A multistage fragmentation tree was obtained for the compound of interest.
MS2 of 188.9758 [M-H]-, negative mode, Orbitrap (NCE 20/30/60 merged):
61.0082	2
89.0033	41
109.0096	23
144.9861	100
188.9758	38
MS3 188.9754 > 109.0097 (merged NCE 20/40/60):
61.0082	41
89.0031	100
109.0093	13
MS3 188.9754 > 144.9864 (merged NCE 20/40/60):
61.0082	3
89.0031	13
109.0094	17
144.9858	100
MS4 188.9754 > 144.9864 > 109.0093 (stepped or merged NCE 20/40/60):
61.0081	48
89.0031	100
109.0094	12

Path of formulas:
C7H3ClFO3- -(CHClO2)-> C6H2FO-
C7H3ClFO3- -(CO2)-> C6H3ClFO- -(ClH)-> C6H2FO-
formula: C7H4ClFO3
smiles: c1(F)cc(Cl)c(O)c(C(=O)O)c1
